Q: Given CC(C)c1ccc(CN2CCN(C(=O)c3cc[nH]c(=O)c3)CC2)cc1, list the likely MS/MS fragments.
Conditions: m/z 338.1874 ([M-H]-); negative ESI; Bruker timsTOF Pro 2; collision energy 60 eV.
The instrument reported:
Strong (>30%):
94.0303 [C5H4NO-]; 149.0356 [C7H5N2O2-]; 204.0784 [C10H10N3O2-]
Medium (5-30%):
93.0216 [C5H3NO-]; 107.0372 [C6H5NO-]; 121.0411 [C6H5N2O-]; 147.0207 [C7H3N2O2-]; 148.0282 [C7H4N2O2-]; 161.0354 [C8H5N2O2-]; 162.0430 [C8H6N2O2-]
Weak (<5%):
106.0293 [C6H4NO-]; 119.0250 [C6H3N2O-]; 135.0565 [C7H7N2O-]; 148.0426; 175.0511 [C9H7N2O2-]
Collision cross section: 203.5
